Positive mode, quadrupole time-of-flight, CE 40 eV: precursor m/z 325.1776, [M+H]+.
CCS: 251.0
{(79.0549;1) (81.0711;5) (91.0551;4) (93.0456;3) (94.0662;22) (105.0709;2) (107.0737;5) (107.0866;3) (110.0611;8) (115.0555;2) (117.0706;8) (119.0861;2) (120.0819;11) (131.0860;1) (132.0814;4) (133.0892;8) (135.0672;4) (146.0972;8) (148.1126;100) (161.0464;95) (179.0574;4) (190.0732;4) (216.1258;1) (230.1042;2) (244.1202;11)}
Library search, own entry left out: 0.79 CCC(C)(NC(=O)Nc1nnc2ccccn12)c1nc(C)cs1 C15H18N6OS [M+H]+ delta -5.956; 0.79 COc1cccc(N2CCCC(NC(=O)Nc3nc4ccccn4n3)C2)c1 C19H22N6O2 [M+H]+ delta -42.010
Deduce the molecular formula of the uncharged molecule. C17H20N6O
Enter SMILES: Cc1ccnc2nc(C(=O)N3CCCCC3c3cccn3C)nn12
What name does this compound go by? 2-(1-methyl-1H-pyrrol-2-yl)-1-{7-methyl-[1,2,4]triazolo[1,5-a]pyrimidine-2-carbonyl}piperidine
